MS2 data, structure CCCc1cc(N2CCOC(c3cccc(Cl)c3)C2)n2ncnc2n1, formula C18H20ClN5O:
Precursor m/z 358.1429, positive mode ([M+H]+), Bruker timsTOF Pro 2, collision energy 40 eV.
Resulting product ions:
abundant (> 30 %) at m/z 204.1246 [C10H14N5+],358.1433 [C18H21ClN5O+].
less abundant (5–30 %) at m/z 137.0826,149.0717,163.0992,175.0870,177.1014,177.1138.
